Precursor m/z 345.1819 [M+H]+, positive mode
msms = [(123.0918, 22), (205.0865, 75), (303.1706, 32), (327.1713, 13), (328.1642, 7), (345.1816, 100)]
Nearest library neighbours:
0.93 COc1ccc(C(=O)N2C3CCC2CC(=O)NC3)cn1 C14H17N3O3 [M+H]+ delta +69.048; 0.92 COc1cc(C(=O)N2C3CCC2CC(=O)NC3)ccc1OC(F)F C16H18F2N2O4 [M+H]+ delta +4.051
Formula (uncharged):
C19H24N2O4
Interpreted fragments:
327.1713 C19H23N2O3+, 303.1706 C17H23N2O3+, 205.0865 C12H13O3+, 123.0918 C7H11N2+
What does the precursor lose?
H2O (water) to 327.1713
Top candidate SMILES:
O=C1CC2CCC(CN1)N2C(=O)c1cccc(OCC2CCCO2)c1
Which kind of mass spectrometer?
Bruker timsTOF Pro 2
Energy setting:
20 eV
CCS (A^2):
179.2
